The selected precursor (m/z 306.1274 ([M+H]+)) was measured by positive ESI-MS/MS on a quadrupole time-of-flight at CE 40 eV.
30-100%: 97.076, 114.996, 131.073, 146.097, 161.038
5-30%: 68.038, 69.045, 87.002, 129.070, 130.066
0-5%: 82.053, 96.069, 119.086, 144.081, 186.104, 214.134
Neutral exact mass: 305.1198. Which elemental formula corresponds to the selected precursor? C15H20N3O2S+. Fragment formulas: 161.038 C5H9N2O2S+, 146.097 C10H12N+, 131.073 C9H9N+, 114.996 C3H3N2OS+, 97.076 C5H9N2+. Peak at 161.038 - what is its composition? C5H9N2O2S+. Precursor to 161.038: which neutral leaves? C10H11N. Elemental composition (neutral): C15H19N3O2S. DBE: 8. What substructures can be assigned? aniline nitrogen, sulfonamide, benzene ring, imidazole. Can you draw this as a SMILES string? CCn1cncc1S(=O)(=O)N1CCCc2ccc(C)cc21.
